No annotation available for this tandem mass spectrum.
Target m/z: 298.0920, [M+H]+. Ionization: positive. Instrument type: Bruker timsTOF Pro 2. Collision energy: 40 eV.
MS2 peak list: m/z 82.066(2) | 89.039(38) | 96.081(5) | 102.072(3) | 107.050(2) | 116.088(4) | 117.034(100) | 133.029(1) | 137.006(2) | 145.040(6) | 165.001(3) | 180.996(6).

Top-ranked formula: C14H16FNO3S. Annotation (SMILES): CC1(F)CCCN(S(=O)(=O)c2cccc3ccoc23)C1.
